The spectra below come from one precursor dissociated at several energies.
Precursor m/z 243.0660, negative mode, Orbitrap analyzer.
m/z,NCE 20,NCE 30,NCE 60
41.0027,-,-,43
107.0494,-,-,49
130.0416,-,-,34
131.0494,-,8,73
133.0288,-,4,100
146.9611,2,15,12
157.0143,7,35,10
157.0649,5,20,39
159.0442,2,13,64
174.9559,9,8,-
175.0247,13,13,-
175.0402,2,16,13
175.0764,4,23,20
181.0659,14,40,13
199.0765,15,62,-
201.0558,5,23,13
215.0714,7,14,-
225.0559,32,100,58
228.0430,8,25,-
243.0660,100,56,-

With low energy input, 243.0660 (C14H11O4-) is the prominent product ion; with high energy input, 133.0288 (C8H5O2-) is.
Q: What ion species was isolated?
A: [M-H]-
Q: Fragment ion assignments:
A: 225.0559 C14H9O3-; 215.0714 C13H11O3-; 199.0765 C13H11O2-; 181.0659 C13H9O-; 133.0288 C8H5O2-; 107.0494 C7H7O-
Q: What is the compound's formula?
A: C14H12O4
Q: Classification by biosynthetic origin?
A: Shikimates and Phenylpropanoids / Stilbenoids
Q: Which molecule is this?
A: Gnetol
Q: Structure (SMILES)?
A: Oc1cc(O)cc(C=Cc2c(O)cccc2O)c1
Q: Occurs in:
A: Gnetum ula, Gnetum montanum, Gnetum klossii, Gnetum hainanense and 4 more
